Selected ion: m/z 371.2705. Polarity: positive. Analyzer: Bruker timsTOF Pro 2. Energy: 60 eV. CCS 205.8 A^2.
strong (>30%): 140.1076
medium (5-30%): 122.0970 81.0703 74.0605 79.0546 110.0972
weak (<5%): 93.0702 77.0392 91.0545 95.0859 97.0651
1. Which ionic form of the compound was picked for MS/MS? [M+H]+
2. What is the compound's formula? C23H34N2O2
3. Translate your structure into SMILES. Cc1ccc(CCC2CCN(C(=O)CN3CC4CCC(O)C4C3)CC2)cc1
